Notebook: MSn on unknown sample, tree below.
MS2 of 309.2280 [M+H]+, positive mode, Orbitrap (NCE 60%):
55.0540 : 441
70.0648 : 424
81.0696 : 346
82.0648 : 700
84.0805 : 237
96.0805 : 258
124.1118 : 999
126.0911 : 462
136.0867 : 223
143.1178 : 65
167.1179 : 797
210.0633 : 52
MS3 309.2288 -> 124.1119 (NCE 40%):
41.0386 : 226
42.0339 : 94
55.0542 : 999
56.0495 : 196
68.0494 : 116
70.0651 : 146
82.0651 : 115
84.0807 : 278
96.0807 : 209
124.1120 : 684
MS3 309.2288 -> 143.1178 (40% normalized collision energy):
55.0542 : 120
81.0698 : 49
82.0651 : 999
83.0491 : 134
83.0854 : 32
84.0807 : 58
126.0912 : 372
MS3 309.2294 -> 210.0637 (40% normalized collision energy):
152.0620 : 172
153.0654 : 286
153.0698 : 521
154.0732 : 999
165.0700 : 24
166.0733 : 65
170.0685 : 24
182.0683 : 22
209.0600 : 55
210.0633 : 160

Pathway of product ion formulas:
C16H29N4O2+ -(C8H15N3O2)-> C8H14N+
C16H29N4O2+ -(C9H14N2O)-> C7H15N2O+
Formula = C16H28N4O2
Smiles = NC(=O)CC1CCN(C(=O)NC2CCN(C3CC3)CC2)CC1
